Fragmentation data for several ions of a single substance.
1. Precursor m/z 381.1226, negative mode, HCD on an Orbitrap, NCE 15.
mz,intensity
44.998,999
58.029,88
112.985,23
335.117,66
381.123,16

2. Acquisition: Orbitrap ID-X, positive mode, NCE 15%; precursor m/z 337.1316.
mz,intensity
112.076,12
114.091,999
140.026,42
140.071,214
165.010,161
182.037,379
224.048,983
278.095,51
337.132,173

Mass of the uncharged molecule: 336.1244 from 381.1226 as [M+HCOO]-; 336.1243 from 337.1316 as [M+H]+.
- Candidate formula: C17H21ClN2O3
- Annotated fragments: from the [M+HCOO]- precursor, 335.117 C17H20ClN2O3-; 58.029 C2H4NO-
- SMILES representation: CC(=O)NC(CC(=O)N1CCOCC12CC2)c1ccc(Cl)cc1
